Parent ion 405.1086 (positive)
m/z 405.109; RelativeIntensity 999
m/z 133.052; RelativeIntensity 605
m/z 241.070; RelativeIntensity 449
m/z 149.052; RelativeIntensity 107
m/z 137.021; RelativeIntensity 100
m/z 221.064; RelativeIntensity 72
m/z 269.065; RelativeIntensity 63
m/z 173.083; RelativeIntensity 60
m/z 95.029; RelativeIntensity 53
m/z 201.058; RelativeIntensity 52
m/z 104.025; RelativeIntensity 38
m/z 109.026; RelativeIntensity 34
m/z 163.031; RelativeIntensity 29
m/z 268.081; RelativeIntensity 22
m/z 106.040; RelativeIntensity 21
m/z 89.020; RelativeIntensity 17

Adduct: [M+H]+
Formula: C18H12F4N6O
Groups: nitrile, benzene ring, pyrrolidine, pyrimidine, trifluoromethyl, aryl fluoride
Smiles: N#Cc1nccc(N2CCC(c3nc(-c4cccc(F)c4)no3)(C(F)(F)F)C2)n1
Instrument: Bruker timsTOF Pro 2
Collision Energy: stepped 20/40/60 eV
Ccs: 192.8
